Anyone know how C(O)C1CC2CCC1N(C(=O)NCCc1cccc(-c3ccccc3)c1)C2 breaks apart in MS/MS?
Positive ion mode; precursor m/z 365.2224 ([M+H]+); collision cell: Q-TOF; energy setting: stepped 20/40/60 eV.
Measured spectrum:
79.0548 145
91.0550 70
107.0859 172
142.1233 93
150.0921 124
168.1025 234
365.2239 999
